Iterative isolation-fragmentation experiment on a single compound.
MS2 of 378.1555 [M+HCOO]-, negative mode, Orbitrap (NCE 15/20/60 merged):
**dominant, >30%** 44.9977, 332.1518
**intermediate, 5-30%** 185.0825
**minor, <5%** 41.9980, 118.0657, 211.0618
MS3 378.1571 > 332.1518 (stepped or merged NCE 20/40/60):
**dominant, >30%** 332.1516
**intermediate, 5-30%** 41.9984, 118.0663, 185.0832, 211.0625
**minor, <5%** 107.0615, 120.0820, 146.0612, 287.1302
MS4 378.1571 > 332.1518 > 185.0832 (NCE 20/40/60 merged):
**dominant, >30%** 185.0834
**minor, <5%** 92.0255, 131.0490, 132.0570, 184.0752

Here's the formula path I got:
C20H20N5O3- -(CH2O2)-> C19H18N5O- -(C9H9NO)-> C10H9N4-
Question: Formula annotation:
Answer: C19H19N5O
Question: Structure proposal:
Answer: Cc1cncc(CCC(=O)Nc2ccc(Nc3ncccn3)cc2)c1
